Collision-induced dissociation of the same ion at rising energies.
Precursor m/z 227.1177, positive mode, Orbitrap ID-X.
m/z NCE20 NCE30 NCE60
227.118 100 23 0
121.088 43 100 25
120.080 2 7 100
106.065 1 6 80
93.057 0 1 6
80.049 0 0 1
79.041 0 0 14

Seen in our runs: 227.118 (C14H15N2O+) tops the low-energy scan, 120.080 (C8H10N+) tops the high-energy scan.
1. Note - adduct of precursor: [M+H]+
2. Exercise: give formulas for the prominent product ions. 121.088 C8H11N+; 120.080 C8H10N+; 106.065 C7H8N+; 79.041 C5H5N+
3. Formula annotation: C14H14N2O
4. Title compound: metyrapone
5. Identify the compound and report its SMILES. CC(C)(C(=O)c1cccnc1)c1cccnc1
